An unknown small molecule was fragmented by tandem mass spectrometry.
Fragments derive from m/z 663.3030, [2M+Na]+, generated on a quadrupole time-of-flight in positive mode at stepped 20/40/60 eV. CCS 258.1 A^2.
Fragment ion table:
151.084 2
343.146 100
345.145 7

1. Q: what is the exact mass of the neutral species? 320.1558
2. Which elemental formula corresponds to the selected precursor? C34H48N4NaO4S2+
3. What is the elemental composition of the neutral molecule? C17H24N2O2S
4. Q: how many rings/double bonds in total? 7
5. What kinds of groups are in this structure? amide, thioether, benzene ring, pyrrolidine
6. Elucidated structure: Cc1ccc(C)c(CSCC(=O)NCC(=O)N2CCCC2)c1
